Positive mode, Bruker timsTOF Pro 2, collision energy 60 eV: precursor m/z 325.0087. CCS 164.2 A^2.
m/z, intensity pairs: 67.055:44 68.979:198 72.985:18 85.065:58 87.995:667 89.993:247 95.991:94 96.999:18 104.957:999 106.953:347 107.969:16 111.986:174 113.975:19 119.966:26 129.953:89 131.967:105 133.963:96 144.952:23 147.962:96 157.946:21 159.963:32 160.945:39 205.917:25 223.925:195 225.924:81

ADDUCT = [M+H]+
FORMULA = C10H13ClN2O4S2
SMILES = NS(=O)(=O)c1sc(Cl)cc1C(=O)NCC1CCCO1
NAME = 5-chloro-N-[(oxolan-2-yl)methyl]-2-sulfamoylthiophene-3-carboxamide
